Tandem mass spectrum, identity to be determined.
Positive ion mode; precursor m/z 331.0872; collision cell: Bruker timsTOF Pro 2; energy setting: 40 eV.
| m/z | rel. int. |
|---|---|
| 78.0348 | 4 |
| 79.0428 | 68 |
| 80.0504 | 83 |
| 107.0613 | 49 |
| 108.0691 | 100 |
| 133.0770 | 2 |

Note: [M+H]+ assumed; M = 331.0872 - 1.0073 = 330.0799 Da.
Q: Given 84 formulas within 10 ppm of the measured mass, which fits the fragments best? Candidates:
C10H9F3N8O2 -0.4 ppm, 100%
C15H12ClFN6 +1.0 ppm, 100%
C23H10N2O +1.8 ppm, 100%
C11H14N4O8 -3.8 ppm, 100%
C15H14N4O3S +3.8 ppm, 100%
Fragment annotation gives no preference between C15H14N4O3S and C23H10N2O; C15H14N4O3S is the formula (+3.8 ppm, RDBE 11).
Taking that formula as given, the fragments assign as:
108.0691 C6H8N2+, loss of C9H7N2O3S
107.0613 C6H7N2+, loss of C9H8N2O3S
80.0504 C5H6N+, loss of C10H9N3O3S
79.0428 C5H5N+, loss of C10H10N3O3S
78.0348 C5H4N+, loss of C10H11N3O3S
Proposed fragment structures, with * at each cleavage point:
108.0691 *N(C)c1ccccn1
107.0613 *N(C)c1ccccn1
80.0504 *c1ccccn1
79.0428 *c1ccccn1
Taken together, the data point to 3-cyclopropyl-N-methyl-N-(pyridin-2-yl)-[1,2]oxazolo[5,4-b]pyridine-5-sulfonamide (C15H14N4O3S; CN(c1ccccn1)S(=O)(=O)c1cnc2onc(C3CC3)c2c1).
